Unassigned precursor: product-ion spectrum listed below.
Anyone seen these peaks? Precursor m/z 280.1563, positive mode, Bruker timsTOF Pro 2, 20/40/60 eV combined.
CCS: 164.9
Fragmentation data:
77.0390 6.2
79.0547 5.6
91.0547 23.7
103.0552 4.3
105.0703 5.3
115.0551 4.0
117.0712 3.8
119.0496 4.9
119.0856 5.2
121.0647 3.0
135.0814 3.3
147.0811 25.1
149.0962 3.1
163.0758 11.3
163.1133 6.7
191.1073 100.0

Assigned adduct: [M+H]+. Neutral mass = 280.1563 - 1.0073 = 279.1490 Da.
Formula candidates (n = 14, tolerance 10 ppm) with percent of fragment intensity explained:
C13H18FN5O -1.8 ppm, 100%
C8H21N7O2S +4.6 ppm, 59%
C15H21NO4 +7.0 ppm, 100%
Parsimony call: C15H21NO4 (+7.0 ppm, RDBE 6) beats C13H18FN5O, which covers the fragments equally but needs more heteroatom kinds.
Key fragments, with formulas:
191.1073 C12H15O2+, loss of C3H7NO2
163.1133 C11H15O+, loss of C4H7NO3
163.0758 C10H11O2+, loss of C5H11NO2
147.0811 C10H11O+, loss of C5H11NO3
105.0703 C8H9+, loss of C7H13NO4
91.0547 C7H7+, loss of C8H15NO4; benzyl/tropylium
77.0390 C6H5+, loss of C9H17NO4; phenyl
Everything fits CCOc1cc2c(cc1CN(C)CC(=O)O)OC(C)C2, a C15H21NO4 molecule.
